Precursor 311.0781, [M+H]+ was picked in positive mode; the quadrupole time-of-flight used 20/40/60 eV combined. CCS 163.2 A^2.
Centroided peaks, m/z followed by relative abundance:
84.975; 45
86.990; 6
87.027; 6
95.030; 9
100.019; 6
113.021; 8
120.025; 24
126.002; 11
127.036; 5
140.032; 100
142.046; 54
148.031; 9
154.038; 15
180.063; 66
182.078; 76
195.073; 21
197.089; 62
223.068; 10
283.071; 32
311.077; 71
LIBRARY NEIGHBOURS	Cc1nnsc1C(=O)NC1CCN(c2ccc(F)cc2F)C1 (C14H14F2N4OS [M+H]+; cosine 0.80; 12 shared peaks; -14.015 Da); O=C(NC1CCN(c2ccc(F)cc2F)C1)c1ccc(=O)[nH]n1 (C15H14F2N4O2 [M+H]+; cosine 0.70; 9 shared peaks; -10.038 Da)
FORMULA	C13H12F2N4OS
FRAGMENTS	197.089 C10H11F2N2+, 182.078 C10H10F2N+, 180.063 C10H8F2N+, 142.046 C7H6F2N+, 140.032 C7H4F2N+
GROUPS	amide; aniline nitrogen; benzene ring; pyrrolidine; aryl fluoride
SMILES	O=C(NC1CCN(c2c(F)cccc2F)C1)c1csnn1
